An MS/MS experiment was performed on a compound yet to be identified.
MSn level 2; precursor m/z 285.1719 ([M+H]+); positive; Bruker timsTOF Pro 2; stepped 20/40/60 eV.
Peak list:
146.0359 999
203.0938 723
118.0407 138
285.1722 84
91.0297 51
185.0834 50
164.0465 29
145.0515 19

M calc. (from [M+H]+): 285.1719 - 1.0073 = 284.1646 Da
Entry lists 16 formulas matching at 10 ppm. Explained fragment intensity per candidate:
C16H20N4O +3.2 ppm, 99%
C16H28S2 +4.9 ppm, 36%
C8H24N6O3S +5.5 ppm, 38%
C11H20F4N4 +7.8 ppm, 36%
C15H24O5 +7.9 ppm, 36%
Fragment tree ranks C16H20N4O first (+3.2 ppm, RDBE 9).
Proposed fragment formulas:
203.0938 C10H11N4O+, loss of C6H10
185.0834 C10H9N4+, loss of C6H12O
146.0359 C7H4N3O+, loss of C9H17N
118.0407 C6H4N3+, loss of C10H17NO
Explained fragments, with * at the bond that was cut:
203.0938 *N(C(=O)c1cn2cccnc2n1)C1CC1
146.0359 *C(=O)c1cn2cccnc2n1
118.0407 *c1cn2cccnc2n1
Result: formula C16H20N4O, SMILES O=C(c1cn2cccnc2n1)N(C1CCCCC1)C1CC1
